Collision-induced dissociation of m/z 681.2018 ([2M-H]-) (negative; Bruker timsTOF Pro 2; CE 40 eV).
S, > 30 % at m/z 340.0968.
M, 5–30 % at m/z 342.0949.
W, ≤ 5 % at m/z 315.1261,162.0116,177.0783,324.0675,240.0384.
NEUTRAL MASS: 341.1043
FORMULA: C17H16ClN5O
FRAGMENTS: 340.0968 C17H15ClN5O-, 162.0116 C9H5ClN-
RDBE: 12
SMILES: Cc1nc2n(n1)CC(NC(=O)c1ccnc3cc(Cl)ccc13)CC2
NAME: 7-chloro-N-{2-methyl-5H,6H,7H,8H-[1,2,4]triazolo[1,5-a]pyridin-6-yl}quinoline-4-carboxamide
